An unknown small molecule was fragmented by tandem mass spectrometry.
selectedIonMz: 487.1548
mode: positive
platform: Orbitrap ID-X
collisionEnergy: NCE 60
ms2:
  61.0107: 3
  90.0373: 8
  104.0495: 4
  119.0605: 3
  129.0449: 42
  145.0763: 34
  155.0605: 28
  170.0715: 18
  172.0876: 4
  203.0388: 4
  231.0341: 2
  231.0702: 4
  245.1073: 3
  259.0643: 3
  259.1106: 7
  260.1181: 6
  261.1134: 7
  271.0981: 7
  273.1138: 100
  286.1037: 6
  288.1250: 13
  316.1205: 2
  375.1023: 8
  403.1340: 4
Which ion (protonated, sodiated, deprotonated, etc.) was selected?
[M+H]+
What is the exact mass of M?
486.1474
Precursor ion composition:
C25H23N6O3S+
Anyone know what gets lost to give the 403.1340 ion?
C4H4O2
What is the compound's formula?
C25H22N6O3S
Q: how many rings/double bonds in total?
18
Top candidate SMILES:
c12ccccc1-c1nnc(SCC)nc1OC(c1cn(C(C)=O)nc1-c1ccccc1)N2C(C)=O
